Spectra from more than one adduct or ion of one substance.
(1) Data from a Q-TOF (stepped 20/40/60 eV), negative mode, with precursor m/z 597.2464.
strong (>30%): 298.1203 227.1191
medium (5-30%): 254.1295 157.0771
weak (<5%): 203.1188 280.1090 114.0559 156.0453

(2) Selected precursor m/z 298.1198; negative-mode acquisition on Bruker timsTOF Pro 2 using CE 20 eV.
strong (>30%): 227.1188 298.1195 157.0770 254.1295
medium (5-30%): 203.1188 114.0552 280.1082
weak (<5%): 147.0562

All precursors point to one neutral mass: 299.1268 from 597.2464 as [2M-H]-, 299.1271 from 298.1198 as [M-H]-.
{"formula": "C16H17N3O3", "fragments": "from the [2M-H]- precursor, 298.1203 C16H16N3O3-, 280.1090 C16H14N3O2-, 254.1295 C15H16N3O-, 227.1191 C14H15N2O-, 157.0771 C10H9N2-", "smiles": "Cc1ccccc1-n1cc(C(=O)N2CCCC2C(=O)O)cn1"}
